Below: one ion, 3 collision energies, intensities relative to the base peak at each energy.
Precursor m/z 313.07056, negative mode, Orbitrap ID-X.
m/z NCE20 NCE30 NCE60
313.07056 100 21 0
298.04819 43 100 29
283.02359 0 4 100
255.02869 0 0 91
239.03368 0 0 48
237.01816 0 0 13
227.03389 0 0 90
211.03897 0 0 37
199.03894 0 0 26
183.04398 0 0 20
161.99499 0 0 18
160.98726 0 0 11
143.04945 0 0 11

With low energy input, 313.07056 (C17H13O6-) is the prominent product ion; with high energy input, 283.02359 (C15H7O6-) is.
Adduct: [M-H]-
Formula: C17H14O6
Name: Irisolidone
Smiles: Oc1c(OC)c(O)cc2occ(-c3ccc(OC)cc3)c(=O)c12
Reported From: Pueraria montana, Iris tingitana and others
